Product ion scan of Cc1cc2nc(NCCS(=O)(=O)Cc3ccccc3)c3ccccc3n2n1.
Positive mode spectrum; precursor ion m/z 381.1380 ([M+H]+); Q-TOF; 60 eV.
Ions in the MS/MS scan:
129.045(0.033)
130.056(0.033)
133.064(0.036)
143.061(0.029)
145.066(0.038)
155.061(0.122)
157.071(0.057)
158.073(0.031)
170.072(0.087) C10H8N3+
171.079(0.063)
183.079(0.047)
184.088(0.621) C11H10N3+
197.083(0.164) C11H9N4+
198.090(0.208)
198.104(0.083)
207.079(0.038)
208.088(0.409) C13H10N3+
210.091(0.074)
211.098(0.091) C12H11N4+
225.114(1.000) C13H13N4+
